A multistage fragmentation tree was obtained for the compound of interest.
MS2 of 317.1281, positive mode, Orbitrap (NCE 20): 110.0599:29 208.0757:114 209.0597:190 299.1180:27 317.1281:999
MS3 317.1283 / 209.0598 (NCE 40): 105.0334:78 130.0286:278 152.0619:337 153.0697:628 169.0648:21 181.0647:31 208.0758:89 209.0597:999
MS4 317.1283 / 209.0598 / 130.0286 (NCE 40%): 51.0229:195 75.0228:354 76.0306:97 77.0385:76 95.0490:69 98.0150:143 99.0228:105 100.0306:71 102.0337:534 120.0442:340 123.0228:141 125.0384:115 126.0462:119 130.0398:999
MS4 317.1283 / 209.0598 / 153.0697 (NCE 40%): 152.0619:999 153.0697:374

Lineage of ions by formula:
C20H17N2O2+, minus C6H8N2 gives C14H9O2+, minus C2O2 gives C12H9+
- which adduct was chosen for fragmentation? [M+H]+
- From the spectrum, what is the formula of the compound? C20H16N2O2
- SMILES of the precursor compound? c1ccc(C(=O)c2ccccc2)c(C(=O)NCc2cccnc2)c1
